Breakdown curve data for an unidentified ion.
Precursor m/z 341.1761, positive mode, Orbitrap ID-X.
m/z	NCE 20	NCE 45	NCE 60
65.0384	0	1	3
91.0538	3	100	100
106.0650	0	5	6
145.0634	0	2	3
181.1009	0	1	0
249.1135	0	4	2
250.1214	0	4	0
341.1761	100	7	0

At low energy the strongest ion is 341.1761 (C22H21N4+), but at high energy 91.0538 (C7H7+) outgrows it.
ADDUCT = [M+H]+
FORMULA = C22H20N4
CLASS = Diazanaphthalenes / Benzodiazines
SMILES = c1ccc(CNc2nc(NCc3ccccc3)c3ccccc3n2)cc1
NAME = DBeQ
